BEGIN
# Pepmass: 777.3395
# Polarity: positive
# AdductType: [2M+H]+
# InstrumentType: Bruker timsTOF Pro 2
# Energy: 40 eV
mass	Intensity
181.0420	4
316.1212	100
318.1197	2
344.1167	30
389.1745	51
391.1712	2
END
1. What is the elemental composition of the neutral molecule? C20H25ClN4O2
2. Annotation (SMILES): CC(C)c1ccc(C(=O)N2CCc3c(cnn3C)C2C(=O)N(C)C)cc1Cl
3. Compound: 5-[3-chloro-4-(propan-2-yl)benzoyl]-N,N,1-trimethyl-1H,4H,5H,6H,7H-pyrazolo[4,3-c]pyridine-4-carboxamide
